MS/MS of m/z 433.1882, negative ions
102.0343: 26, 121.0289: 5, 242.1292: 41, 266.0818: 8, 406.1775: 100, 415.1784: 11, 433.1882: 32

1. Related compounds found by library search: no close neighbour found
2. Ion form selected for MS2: [M-H]-
3. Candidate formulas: C24H26N4O4 (+0.2 ppm), C17H26N10O2S (-1.4 ppm), C17H32F2O10 (-2.0 ppm), C20H35Cl2F3O2 (-2.6 ppm); 78 CHNOPSFCl formulas within 5 ppm
4. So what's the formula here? C24H26N4O4
5. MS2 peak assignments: 415.1784 C24H23N4O3-, 406.1775 C23H24N3O4-, 242.1292 C14H16N3O-, 121.0289 C7H5O2-
6. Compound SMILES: COC(=O)c1ccc(C(=O)NCc2nn(CCN3CCCC3)c(=O)c3ccccc23)cc1
7. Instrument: Orbitrap ID-X
8. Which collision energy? NCE 30%
